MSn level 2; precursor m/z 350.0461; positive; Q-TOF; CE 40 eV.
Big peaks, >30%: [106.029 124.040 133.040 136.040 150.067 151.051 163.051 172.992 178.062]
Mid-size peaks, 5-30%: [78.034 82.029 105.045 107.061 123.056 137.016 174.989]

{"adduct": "[M+H]+", "formula": "C16H13Cl2N3O2", "smiles": "Cc1noc2ncc(C(=O)NC(C)c3ccc(Cl)cc3Cl)cc12"}
